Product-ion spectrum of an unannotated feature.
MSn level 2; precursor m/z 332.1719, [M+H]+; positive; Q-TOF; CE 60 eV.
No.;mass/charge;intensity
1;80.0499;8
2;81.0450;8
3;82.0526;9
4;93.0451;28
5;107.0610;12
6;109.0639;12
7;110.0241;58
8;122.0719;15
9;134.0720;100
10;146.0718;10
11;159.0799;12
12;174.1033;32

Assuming [M+H]+, what neutral mass results? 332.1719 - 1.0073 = 331.1646 Da.
Mass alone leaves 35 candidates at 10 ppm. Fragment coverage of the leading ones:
C16H21N5O3 +0.6 ppm, 100%
C13H22FN5O4 -2.9 ppm, 82%
C10H22N9O2P +3.7 ppm, 100%
C14H26N3O4P -4.4 ppm, 82%
Rather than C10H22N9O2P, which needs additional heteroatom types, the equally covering C16H21N5O3 is selected (+0.6 ppm, RDBE 9).
Key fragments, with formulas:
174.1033 C10H12N3+, loss of C6H10N2O3
146.0718 C8H8N3+, loss of C8H14N2O3
134.0720 C7H8N3+, loss of C9H14N2O3
122.0719 C6H8N3+, loss of C10H14N2O3
110.0241 C5H4NO2+, loss of C11H18N4O
107.0610 C6H7N2+, loss of C10H15N3O3
93.0451 C5H5N2+, loss of C11H17N3O3
Fragment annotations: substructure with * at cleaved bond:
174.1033 *CC1CC(*)CN1c1cc(C)ncn1
122.0719 *CN(*)c1cc(C)ncn1
110.0241 *C(=O)c1coc(C)n1
93.0451 *c1cc(C)ncn1
Final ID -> Cc1nc(C(=O)NCC2CC(OC)CN2c2cc(C)ncn2)co1 | C16H21N5O3
